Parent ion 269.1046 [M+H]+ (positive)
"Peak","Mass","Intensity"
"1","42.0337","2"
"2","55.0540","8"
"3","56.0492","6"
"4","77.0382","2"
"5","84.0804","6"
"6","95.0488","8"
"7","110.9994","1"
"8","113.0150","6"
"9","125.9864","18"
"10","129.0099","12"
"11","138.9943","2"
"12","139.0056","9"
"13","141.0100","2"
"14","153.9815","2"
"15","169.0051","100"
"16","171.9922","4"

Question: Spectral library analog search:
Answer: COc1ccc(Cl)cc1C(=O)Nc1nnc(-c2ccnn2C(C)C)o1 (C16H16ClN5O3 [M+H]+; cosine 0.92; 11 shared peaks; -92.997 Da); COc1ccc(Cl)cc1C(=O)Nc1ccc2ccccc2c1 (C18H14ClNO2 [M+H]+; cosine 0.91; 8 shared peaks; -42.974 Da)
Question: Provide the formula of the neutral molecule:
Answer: C13H17ClN2O2
Question: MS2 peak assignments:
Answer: 169.0051 C8H6ClO2+, 129.0099 C6H6ClO+, 125.9864 C6H3ClO+, 95.0488 C6H7O+, 55.0540 C4H7+
Question: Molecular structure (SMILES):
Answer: COc1cc(Cl)ccc1C(=O)NC1CCNCC1
Question: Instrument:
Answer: Orbitrap ID-X
Question: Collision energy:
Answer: NCE 60%
